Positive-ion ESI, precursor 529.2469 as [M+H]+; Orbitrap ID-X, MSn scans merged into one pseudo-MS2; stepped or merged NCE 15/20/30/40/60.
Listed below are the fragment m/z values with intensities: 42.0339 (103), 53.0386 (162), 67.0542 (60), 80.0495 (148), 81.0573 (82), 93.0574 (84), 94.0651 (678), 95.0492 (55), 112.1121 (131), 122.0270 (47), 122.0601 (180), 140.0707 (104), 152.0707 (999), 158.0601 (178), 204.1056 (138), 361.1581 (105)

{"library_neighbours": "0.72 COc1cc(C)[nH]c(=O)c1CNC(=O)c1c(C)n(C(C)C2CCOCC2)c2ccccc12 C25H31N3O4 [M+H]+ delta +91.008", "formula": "C27H36N4O5S", "rdbe": "12", "smiles": "CCS(=O)(=O)N1CCC(C(C)n2c(C)c(C(=O)NCc3c(OC)cc(C)[nH]c3=O)c3ccccc32)CC1"}
